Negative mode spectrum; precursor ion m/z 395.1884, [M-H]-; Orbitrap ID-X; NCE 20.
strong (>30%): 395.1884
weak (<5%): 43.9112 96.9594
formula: C21H32O5S
class: Steroids and steroid derivatives / Sulfated steroids
name: pregnenolone sulfate
smiles: CC(=O)C1CCC2C3CC=C4CC(OS(=O)(=O)O)CCC4(C)C3CCC12C
reported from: Homo sapiens
